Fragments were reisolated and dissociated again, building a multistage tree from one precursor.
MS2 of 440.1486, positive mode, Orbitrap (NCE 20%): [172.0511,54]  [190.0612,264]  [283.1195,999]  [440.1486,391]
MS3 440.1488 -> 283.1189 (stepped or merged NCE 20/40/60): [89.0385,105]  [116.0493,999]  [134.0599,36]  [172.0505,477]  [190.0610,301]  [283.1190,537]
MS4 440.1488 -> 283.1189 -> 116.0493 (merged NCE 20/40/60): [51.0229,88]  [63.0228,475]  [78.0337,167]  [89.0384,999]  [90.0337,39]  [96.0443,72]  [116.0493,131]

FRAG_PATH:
C22H23ClN5O3+ -(C7H8ClNO)-> C15H15N4O2+ -(C7H9N3O2)-> C8H6N+
Q: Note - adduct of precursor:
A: [M+H]+
Q: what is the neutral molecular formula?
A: C22H22ClN5O3
Q: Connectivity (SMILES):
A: COc1ccc(Cl)cc1NC(=O)C1CCCN(C(=O)c2cc(-c3ccccn3)n[nH]2)C1
Q: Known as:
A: N-(5-CHLORO-2-METHOXYPHENYL)-1-[5-(PYRIDIN-2-YL)-1H-PYRAZOLE-3-CARBONYL]PIPERIDINE-3-CARBOXAMIDE
